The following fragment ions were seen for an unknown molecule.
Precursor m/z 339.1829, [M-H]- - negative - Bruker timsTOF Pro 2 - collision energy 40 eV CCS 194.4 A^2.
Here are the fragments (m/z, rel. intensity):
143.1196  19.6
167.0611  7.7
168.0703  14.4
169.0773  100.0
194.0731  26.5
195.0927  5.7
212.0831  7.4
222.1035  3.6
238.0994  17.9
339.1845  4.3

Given [M-H]-, one obtains M = 339.1829 + 1.0073 = 340.1902 Da.
Taking C19H24N4O2 from the 37 candidates at 10 ppm (+0.7 ppm error, RDBE 10).
Product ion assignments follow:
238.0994 C14H12N3O-, loss of C5H11NO
194.0731 C12H8N3-, loss of C7H15NO2
169.0773 C11H9N2-, loss of C8H14N2O2
168.0703 C11H8N2-, loss of C8H15N2O2
143.1196 C7H15N2O-, loss of C12H8N2O
Fragments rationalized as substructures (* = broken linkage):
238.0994 *C(C)NC(=O)c1ccc(Nc2ccncc2)cc1
169.0773 *c1ccc(Nc2ccncc2)cc1
168.0703 *c1ccc(Nc2ccncc2)cc1
143.1196 *NC(C)C(=O)NC(C)CC
Annotation: CCC(C)NC(=O)C(C)NC(=O)c1ccc(Nc2ccncc2)cc1, C19H24N4O2
